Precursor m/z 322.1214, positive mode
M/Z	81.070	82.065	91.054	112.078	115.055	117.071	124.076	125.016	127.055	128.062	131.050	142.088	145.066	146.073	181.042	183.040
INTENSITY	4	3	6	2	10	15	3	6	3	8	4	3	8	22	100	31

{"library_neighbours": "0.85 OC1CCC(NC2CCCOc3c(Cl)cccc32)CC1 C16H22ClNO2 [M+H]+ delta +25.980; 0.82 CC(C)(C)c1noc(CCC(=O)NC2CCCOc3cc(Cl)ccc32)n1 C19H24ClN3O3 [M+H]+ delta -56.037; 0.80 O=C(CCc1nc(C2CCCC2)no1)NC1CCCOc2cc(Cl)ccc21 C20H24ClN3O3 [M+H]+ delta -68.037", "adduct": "[M+H-H2O]+", "formula": "C17H22ClNO4", "fragments": "181.042 C10H10ClO+, 145.066 C10H9O+, 128.062 C10H8+, 117.071 C9H9+, 115.055 C9H7+", "rdbe": "7", "smiles": "CC(NC(=O)CC1(O)CCOCC1)c1cc(Cl)cc2c1OCC2", "instrument": "Bruker timsTOF Pro 2", "collision_energy": "20/40/60 eV combined", "ccs": "174.5"}
